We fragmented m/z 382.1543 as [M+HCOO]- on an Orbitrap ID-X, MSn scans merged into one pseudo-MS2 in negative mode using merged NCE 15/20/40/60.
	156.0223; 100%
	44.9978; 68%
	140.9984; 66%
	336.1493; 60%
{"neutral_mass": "337.1557", "candidate_formulas": "C17H24ClN3O2 (+1.2 ppm), C15H20FN5O3 (+3.2 ppm), C15H23N5O2S (-3.4 ppm); 18 CHNOPSFCl formulas within 5 ppm", "formula": "C17H24ClN3O2", "precursor_ion": "C18H25ClN3O4-", "fragments": "336.1493 C17H23ClN3O2-; 156.0223 C7H7ClNO-", "smiles": "COc1ccc(Cl)cc1NC(=O)NC1CC2CCCC(C1)N2C"}
